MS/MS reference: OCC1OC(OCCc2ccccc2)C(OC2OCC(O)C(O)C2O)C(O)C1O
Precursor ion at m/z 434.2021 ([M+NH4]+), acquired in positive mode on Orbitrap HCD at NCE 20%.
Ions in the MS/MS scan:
**s (over 30%)** 145.0497 [C6H9O4+], 115.0391 [C5H7O3+], 85.0284 [C4H5O2+], 163.0603 [C6H11O5+], 127.0390 [C6H7O3+]
**m (5 to 30%)** 285.1338 [C14H21O6+], 97.0284 [C5H5O2+], 133.0496 [C5H9O4+], 73.0284 [C3H5O2+], 295.1030 [C11H19O9+], 150.0762, 241.0712 [C11H13O6+], 259.0816 [C11H15O7+], 223.0606, 201.0912 [C13H13O2+], 105.0700 [C8H9+]
